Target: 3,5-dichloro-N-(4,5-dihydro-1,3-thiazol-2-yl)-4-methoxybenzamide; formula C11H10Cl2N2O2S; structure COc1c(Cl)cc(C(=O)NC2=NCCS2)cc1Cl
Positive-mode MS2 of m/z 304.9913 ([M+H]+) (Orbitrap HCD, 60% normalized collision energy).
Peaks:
mz;I(rel) %;annotation
62.9628;5;
110.9992;4;C6H4Cl+
112.0069;12;C6H5Cl+
129.0097;15;
139.0053;27;
159.9473;12;C6H2Cl2O+
162.9709;2;C6H5Cl2O+
172.9664;17;
187.9422;6;C7H2Cl2O2+
202.9659;100;C8H5Cl2O2+
